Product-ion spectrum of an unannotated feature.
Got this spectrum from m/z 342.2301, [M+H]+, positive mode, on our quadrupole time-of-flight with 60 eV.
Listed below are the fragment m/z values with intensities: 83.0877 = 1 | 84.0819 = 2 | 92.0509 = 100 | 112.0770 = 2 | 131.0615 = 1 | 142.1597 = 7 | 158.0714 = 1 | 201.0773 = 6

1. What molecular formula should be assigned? C19H27N5O
2. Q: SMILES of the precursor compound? CC(C)C1CCCN(C(=O)Nc2ccnn2Cc2ccccn2)CC1
3. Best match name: 4-(propan-2-yl)-N-{1-[(pyridin-2-yl)methyl]-1H-pyrazol-5-yl}azepane-1-carboxamide
